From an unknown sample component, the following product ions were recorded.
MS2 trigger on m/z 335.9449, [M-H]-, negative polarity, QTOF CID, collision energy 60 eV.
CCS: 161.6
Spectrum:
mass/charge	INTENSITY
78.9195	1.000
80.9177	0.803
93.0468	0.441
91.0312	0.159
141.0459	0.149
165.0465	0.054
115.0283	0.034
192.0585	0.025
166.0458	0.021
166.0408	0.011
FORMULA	C12H8BrN3O2S
NAME	3-bromo-4-cyano-N-(pyridin-2-yl)benzene-1-sulfonamide
SMILES	N#Cc1ccc(S(=O)(=O)Nc2ccccn2)cc1Br
